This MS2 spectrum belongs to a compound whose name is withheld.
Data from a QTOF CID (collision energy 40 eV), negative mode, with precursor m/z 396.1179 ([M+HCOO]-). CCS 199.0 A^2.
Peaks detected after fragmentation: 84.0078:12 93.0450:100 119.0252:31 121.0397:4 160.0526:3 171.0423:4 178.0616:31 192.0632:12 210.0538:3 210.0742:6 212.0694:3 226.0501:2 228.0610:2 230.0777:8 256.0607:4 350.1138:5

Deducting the [M+HCOO]- adduct from the precursor gives 396.1179 - 44.9982 = 351.1197 Da.
Of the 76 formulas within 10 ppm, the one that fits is C17H16F3N3O2 (+0.7 ppm, RDBE 10).
Main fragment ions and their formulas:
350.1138 C17H15F3N3O2-, loss of formic acid from the adduct (CH2O2)
192.0632 C11H8F2N-, loss of C7H9FN2O4
178.0616 C8H8N3O2-, loss of C10H9F3O2
171.0423 C9H6F3-, loss of C9H11N3O4
121.0397 C6H5N2O-, loss of C12H12F3NO3
119.0252 C6H3N2O-, loss of C12H14F3NO3
93.0450 C5H5N2-, loss of C13H12F3NO4
Conclusion: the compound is O=C(Cc1cncnc1)N1CC(O)CC1c1cccc(C(F)(F)F)c1, formula C17H16F3N3O2.
